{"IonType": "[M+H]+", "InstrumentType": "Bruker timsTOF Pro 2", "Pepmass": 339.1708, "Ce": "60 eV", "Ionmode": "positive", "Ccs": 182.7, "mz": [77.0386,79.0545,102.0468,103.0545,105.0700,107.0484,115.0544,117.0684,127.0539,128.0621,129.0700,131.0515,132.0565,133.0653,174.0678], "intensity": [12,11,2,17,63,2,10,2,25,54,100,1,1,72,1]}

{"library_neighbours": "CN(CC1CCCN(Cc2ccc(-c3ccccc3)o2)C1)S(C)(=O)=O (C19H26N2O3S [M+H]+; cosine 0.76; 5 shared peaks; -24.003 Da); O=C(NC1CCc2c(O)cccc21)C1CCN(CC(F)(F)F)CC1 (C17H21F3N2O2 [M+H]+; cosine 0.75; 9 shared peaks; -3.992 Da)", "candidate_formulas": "C20H22N2O3 (+1.4 ppm), C18H27O4P (-3.5 ppm), C13H27N2O6P (+8.4 ppm); 45 CHNOPSFCl formulas within 10 ppm", "formula": "C20H22N2O3", "precursor_ion": "C20H23N2O3+", "diagnostic_ions": "77.0386 = phenyl", "groups": "phenol, alcohol, urea, benzene ring", "smiles": "O=C(NCC1(O)Cc2ccccc2C1)NC1CCc2c(O)cccc21"}
